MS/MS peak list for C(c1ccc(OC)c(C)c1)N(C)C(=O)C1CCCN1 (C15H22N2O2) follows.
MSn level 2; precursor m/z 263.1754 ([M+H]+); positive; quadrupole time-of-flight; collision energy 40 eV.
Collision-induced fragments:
strong (>30%): 135.081 [C9H11O+]
medium (5-30%): 91.055 [C7H7+] 120.057 [C8H8O+]
weak (<5%): 119.050 [C8H7O+] 105.070 [C8H9+]
CCS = 168.0
